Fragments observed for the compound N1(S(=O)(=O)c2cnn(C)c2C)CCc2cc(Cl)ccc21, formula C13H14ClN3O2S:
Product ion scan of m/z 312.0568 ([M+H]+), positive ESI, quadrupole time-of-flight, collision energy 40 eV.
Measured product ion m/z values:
peak_mz, Relative, annotation
95.060, 21, C5H7N2+
96.069, 57, C5H8N2+
97.076, 61, C5H9N2+
117.058, 35, C8H7N+
152.026, 54, C8H7ClN+
153.034, 100, 
161.038, 26, 
CCS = 241.2
